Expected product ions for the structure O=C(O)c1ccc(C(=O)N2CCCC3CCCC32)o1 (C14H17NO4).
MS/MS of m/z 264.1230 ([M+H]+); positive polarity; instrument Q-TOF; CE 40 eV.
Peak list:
139.003   999 (C6H3O4+)
67.054   205 (C5H7+)
109.101   88 (C8H13+)
81.070   83 (C6H9+)
156.030   76 (C6H6NO4+)
95.013   69 (C5H3O2+)
79.055   37 (C6H7+)
138.019   33 (C6H4NO3+)
65.039   20 (C5H5+)
